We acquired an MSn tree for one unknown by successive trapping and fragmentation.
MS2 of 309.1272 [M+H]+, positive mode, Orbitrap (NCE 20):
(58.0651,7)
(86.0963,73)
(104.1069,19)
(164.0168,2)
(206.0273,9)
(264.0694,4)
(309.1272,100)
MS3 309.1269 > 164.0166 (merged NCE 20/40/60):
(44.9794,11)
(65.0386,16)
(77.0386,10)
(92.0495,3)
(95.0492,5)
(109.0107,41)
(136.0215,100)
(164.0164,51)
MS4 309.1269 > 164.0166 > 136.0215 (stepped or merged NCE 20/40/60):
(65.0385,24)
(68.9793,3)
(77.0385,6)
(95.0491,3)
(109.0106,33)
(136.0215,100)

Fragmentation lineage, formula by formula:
C15H21N2O3S+ -(C7H15NO2)-> C8H6NOS+ -(CO)-> C7H6NS+
1. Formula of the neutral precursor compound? C15H20N2O3S
2. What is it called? 3-(dimethylamino)propyl (3-oxo-3,4-dihydro-2H-1,4-benzothiazin-2-yl)acetate
3. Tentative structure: CN(C)CCCOC(=O)CC1Sc2ccccc2NC1=O
